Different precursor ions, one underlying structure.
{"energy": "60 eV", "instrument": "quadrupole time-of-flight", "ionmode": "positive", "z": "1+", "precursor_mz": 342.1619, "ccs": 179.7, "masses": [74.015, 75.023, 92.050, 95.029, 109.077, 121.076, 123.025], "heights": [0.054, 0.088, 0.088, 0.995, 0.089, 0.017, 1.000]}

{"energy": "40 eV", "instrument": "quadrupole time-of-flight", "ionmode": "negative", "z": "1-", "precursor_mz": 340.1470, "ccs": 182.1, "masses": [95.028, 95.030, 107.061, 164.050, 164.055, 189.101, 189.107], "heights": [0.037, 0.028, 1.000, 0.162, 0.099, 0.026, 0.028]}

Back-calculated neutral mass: 341.1546 from 342.1619 as [M+H]+, 341.1543 from 340.1470 as [M-H]-.
formula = C19H20FN3O2
fragments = from the [M+H]+ precursor, 123.025 C7H4FO+; 109.077 C6H9N2+; 95.029 C6H4F+; 92.050 C6H6N+; 75.023 C6H3+
smiles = Cc1cccc(NC(=O)C2CCCN(C(=O)c3cccc(F)c3)C2)n1
